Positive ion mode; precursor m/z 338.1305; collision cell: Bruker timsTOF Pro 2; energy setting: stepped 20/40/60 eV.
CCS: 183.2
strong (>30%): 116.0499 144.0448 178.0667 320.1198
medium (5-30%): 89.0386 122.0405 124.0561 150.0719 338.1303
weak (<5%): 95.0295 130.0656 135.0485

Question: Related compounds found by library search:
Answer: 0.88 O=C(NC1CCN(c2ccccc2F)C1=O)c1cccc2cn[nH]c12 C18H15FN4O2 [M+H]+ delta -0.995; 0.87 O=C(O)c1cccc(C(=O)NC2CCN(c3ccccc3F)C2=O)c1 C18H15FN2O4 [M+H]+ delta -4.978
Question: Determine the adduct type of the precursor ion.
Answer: [M+H]+
Question: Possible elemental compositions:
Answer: C13H24ClN3O3S (+1.6 ppm), C19H16FN3O2 (+1.7 ppm), C9H14F3N9O2 (+2.9 ppm), C13H18F3N3O4 (-5.1 ppm); 61 CHNOPSFCl formulas within 10 ppm
Question: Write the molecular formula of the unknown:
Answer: C19H16FN3O2
Question: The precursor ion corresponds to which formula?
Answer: C19H17FN3O2+
Question: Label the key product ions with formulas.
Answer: 178.0667 C10H9FNO+, 144.0448 C9H6NO+, 116.0499 C8H6N+
Question: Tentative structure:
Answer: N#CCc1cccc(C(=O)NC2CCN(c3ccccc3F)C2=O)c1
